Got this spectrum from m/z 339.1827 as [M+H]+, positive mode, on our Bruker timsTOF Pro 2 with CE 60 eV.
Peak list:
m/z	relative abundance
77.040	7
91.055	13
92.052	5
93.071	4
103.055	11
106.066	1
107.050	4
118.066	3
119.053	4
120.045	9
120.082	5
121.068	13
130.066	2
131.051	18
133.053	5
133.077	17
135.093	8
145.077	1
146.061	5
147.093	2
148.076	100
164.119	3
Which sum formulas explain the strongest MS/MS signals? 148.076 C9H10NO+; 133.077 C8H9N2+; 131.051 C9H7O+; 103.055 C8H7+; 91.055 C7H7+. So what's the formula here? C19H22N4O2. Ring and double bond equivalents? 11. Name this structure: 5-{1-methyl-1H,2H,3H,4H,5H-pyrido[2,3-e][1,4]diazepine-4-carbonyl}-2,3,4,5-tetrahydro-1,4-benzoxazepine. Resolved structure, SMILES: CN1CCN(C(=O)C2NCCOc3ccccc32)Cc2cccnc21.
